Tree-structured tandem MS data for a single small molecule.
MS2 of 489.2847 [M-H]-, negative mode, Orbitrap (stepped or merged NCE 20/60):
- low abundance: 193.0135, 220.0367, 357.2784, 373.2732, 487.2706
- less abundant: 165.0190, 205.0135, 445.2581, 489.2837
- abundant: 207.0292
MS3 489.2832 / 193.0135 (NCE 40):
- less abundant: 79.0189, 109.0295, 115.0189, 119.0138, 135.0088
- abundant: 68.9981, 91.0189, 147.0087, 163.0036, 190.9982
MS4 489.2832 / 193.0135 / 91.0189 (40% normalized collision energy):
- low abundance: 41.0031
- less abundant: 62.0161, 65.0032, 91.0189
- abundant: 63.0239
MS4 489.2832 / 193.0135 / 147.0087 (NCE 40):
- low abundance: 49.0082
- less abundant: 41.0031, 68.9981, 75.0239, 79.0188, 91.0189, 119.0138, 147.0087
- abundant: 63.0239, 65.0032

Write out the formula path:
C28H41O7-, minus C19H36O2 gives C9H5O5-, minus CH2O2 gives C8H3O3-
Formula:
C28H42O7
What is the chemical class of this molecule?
Lipids and lipid-like molecules > Prenol lipids > Sesquiterpenoids
Structural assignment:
CC(C)CC(c1c(O)c(C=O)c(O)c(C=O)c1O)C1CCC(C)(O)C2CC(C(C)(C)O)CCC12C
Which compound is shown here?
Macrocarpal J
Best-known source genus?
Eucalyptus
